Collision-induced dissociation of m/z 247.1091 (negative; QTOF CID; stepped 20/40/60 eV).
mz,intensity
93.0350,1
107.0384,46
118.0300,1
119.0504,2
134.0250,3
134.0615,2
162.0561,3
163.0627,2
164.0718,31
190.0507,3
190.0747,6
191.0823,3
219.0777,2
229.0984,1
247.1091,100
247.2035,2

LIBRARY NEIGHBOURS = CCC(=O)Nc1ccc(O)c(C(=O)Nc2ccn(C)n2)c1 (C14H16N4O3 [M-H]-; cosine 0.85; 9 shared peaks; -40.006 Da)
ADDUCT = [M-H]-
CANDIDATE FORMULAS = C13H16N2O3 (+1.1 ppm), C7H17N6O2P (+5.3 ppm), C8H16F4N2O2 (+6.4 ppm), C11H13FN6 (-8.9 ppm), C13H16F4 (-9.8 ppm); 11 CHNOPSFCl formulas within 10 ppm
FORMULA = C13H16N2O3
PRECURSOR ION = C13H15N2O3-
FRAGMENTS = 190.0747 C10H10N2O2-; 164.0718 C9H10NO2-; 134.0250 C7H4NO2-; 107.0384 C6H5NO-
RDBE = 7
SMILES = CCC(=O)Nc1ccc(O)c(C(=O)NC2CC2)c1
